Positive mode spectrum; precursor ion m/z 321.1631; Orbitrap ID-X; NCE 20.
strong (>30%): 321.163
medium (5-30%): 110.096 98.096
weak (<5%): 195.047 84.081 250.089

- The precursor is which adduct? [M+H]+
- Candidate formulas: C17H24N2O2S (-0.1 ppm), C15H18F2N6 (-0.9 ppm), C16H26ClFO3 (+1.2 ppm), C25H20 (-2.1 ppm), C12H25ClN6S (+2.6 ppm); 15 CHNOPSFCl formulas within 5 ppm
- State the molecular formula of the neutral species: C17H24N2O2S
- Structure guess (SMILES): O=S(=O)(c1ccc2c(c1)CCCC2)N1CC(N2CCCC2)C1
